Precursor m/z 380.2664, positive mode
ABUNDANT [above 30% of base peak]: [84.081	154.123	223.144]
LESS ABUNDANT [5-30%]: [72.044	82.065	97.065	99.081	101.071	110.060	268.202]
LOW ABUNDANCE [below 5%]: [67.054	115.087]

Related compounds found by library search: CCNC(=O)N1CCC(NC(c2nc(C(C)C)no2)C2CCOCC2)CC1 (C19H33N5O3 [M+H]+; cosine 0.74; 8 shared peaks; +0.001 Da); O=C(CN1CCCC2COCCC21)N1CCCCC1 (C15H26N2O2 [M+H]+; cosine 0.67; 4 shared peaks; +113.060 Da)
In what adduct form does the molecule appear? [M+H]+
Give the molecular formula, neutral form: C19H33N5O3
Formula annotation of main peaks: 223.144 C12H19N2O2+, 154.123 C9H16NO+, 110.060 C6H8NO+, 84.081 C5H10N+, 72.044 C3H6NO+
Which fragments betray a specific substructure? 84.081 = tetrahydropyridinium (piperidine type)
What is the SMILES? CC(C)c1noc(C(NC2CCN(C(=O)N(C)C)CC2)C2CCOCC2)n1
Instrument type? Bruker timsTOF Pro 2
CE: 40 eV
Collision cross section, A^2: 194.7
